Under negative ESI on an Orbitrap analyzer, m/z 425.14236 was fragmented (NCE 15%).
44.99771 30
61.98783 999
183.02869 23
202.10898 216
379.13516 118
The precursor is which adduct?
[M+HCOO]-
Formula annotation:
C15H20N6O6
How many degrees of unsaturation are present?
9
Predicted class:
Nucleosides, nucleotides, and analogues > Purine nucleosides
SMILES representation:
O=[N+]([O-])OCC1OC(n2cnc3c(NC4CCCC4)ncnc32)C(O)C1O
Title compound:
Trabodenoson
